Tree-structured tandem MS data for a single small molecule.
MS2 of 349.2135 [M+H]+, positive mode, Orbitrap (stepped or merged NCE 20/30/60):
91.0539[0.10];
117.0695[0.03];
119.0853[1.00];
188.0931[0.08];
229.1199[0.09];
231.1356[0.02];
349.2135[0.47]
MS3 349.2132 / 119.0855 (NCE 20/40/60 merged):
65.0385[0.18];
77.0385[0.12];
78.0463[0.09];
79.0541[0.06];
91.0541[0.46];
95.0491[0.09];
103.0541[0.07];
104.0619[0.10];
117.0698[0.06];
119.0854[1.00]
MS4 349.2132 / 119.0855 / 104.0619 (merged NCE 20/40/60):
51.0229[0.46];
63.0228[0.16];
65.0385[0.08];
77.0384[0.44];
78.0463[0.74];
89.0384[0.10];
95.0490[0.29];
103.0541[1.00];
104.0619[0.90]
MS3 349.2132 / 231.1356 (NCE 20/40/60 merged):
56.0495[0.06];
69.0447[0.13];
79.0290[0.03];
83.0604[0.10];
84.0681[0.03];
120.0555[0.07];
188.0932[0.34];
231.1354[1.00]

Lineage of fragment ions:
C20H25N6+, minus C11H14N6 gives C9H11+, minus CH3 gives C8H8+
C20H25N6+, minus C9H10 gives C11H15N6+
Formula: C20H24N6. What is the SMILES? Cc1ccc(C)c(CN2CCN(c3ccc(-n4cccn4)nn3)CC2)c1.
